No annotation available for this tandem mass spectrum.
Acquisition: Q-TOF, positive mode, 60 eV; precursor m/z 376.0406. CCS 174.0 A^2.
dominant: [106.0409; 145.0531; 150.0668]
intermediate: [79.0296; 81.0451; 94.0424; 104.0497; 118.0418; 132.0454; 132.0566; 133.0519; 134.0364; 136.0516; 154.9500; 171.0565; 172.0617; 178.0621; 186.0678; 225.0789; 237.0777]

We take [M+H]+, so the intact neutral weighs 376.0406 - 1.0073 = 375.0333 Da.
Allowing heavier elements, C15H14BrN5O2 fits at +0.6 ppm (RDBE 11).
Which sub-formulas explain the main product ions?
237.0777 C13H9N4O+, loss of C2H6BrNO
186.0678 C10H8N3O+, loss of C5H7BrN2O
171.0565 C10H7N2O+, loss of C5H8BrN3O
154.9500 C6H4Br+, loss of C9H11N5O2
145.0531 C7H5N4+, loss of C8H10BrNO2
106.0409 C5H4N3+, loss of C10H11BrN2O2
79.0296 C4H3N2+, loss of C11H12BrN3O2
Structure: OCCn1cc(Nc2cc(Oc3ccccc3Br)ncn2)cn1 (C15H14BrN5O2).
Alternative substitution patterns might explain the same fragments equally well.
